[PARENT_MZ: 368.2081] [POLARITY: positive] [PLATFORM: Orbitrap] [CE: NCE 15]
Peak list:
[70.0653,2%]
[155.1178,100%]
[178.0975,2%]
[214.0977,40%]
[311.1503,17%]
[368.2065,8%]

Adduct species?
[M+H]+
Mass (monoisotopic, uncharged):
367.2008
Which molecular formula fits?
C20H25N5O2
Lost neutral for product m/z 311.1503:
C3H7N
Structure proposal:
Cc1ccc(-n2nc(NC(=O)N3CCCC3C(=O)NC3CC3)cc2C)cc1
